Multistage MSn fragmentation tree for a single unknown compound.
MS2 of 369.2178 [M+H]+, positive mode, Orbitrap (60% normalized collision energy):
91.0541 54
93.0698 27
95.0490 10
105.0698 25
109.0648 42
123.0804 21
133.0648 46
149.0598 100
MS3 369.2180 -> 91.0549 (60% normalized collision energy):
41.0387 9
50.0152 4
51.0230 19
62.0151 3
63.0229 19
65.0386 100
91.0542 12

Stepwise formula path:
C22H29N2O3+ -(C15H22N2O3)-> C7H7+
Question: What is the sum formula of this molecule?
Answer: C22H28N2O3
Question: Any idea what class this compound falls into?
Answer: Benzenoids > Benzene and substituted derivatives > Benzoic acids and derivatives
Question: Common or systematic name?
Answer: Methoxyfenozide
Question: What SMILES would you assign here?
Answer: CC(C)(C)N(NC(=O)c1cccc(OC)c1C)C(=O)c1cc(C)cc(C)c1
